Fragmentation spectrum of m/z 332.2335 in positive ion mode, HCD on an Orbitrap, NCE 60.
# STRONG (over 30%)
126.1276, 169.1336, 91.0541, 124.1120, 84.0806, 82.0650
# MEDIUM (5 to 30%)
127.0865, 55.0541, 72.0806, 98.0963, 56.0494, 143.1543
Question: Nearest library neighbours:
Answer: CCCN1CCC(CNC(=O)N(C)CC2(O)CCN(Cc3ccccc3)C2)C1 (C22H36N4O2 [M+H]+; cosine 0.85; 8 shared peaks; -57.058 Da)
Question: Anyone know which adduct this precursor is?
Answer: [M+H]+
Question: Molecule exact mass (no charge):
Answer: 331.2260
Question: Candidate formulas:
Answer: C19H29N3O2 (+0.7 ppm), C9H27F2N9O2 (+2.0 ppm), C18H34ClNO2 (-4.8 ppm); 8 CHNOPSFCl formulas within 5 ppm
Question: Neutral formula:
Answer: C19H29N3O2
Question: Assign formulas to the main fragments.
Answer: 169.1336 C9H17N2O+, 126.1276 C8H16N+, 91.0541 C7H7+
Question: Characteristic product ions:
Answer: 91.0541 = benzyl/tropylium
Question: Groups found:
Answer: tertiary amine; urea; benzene ring; pyrrolidine
Question: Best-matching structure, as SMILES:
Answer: CCCN1CCC(CNC(=O)NC(C)C2COc3ccccc32)C1
